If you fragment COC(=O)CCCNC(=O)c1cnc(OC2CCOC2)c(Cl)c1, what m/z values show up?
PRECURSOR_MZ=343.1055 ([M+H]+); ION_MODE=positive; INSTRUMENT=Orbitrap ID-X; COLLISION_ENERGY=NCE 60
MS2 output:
Major [30-100%]: 71.0487, 155.9843
Moderate [5-30%]: 101.0593, 146.0001
Minor [0-5%]: 41.0384, 43.0540, 59.0488, 72.9836, 100.0753
